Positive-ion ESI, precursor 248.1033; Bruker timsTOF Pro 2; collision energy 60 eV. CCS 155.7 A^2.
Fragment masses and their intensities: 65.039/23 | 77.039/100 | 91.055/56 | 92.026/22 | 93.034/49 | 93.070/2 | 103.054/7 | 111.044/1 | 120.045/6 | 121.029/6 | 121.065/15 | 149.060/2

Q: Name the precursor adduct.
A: [M+H]+
Q: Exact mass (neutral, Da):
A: 247.0957
Q: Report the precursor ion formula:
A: C12H14N3O3+
Q: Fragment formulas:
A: 93.034 C6H5O+, 92.026 C4H2N3+, 91.055 C7H7+, 77.039 C6H5+, 65.039 C5H5+
Q: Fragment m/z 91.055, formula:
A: C7H7+
Q: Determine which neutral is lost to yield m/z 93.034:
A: C6H9N3O2
Q: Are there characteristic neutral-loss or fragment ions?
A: 77.039 = phenyl
Q: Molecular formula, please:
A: C12H13N3O3
Q: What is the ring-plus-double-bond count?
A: 8
Q: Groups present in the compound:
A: amide, benzene ring
Q: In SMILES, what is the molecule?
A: CCOc1cccc(C(=O)Nc2nonc2C)c1
